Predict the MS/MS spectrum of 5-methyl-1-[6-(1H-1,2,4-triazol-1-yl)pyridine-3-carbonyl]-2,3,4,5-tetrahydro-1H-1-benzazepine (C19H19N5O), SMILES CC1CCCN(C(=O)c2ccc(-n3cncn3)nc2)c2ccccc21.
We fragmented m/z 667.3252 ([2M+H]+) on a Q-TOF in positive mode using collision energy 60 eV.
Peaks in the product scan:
>30%: 334.166 / 307.158 | <5%: 200.107 / 160.111
Collision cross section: 247.7
